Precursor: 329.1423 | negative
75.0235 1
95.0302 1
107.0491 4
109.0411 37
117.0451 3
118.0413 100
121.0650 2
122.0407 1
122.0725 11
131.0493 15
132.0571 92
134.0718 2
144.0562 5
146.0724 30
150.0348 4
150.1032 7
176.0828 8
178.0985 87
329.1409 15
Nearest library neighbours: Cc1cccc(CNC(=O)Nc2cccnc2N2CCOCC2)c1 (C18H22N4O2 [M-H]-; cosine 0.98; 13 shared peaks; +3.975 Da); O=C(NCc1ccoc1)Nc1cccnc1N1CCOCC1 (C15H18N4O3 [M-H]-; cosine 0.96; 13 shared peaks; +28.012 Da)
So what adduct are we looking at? [M-H]-
Candidate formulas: C14H28F2O2S2 (-0.9 ppm), C17H19FN4O2 (+1.1 ppm), C12H26O10 (-9.1 ppm); 51 CHNOPSFCl formulas within 10 ppm
What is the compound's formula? C17H19FN4O2
Which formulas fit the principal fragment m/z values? 178.0985 C9H12N3O-, 176.0828 C9H10N3O-, 150.1032 C8H12N3-, 146.0724 C8H8N3-, 144.0562 C8H6N3-, 132.0571 C7H6N3-, 122.0725 C6H8N3-, 118.0413 C6H4N3-
What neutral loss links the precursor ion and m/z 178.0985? C8H6FNO
Candidate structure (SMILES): O=C(NCc1cccc(F)c1)Nc1cccnc1N1CCOCC1
Putative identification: 3-[(3-fluorophenyl)methyl]-1-[2-(morpholin-4-yl)pyridin-3-yl]urea
Instrument: Bruker timsTOF Pro 2
Which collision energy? 20/40/60 eV combined
Collision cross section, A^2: 180.2
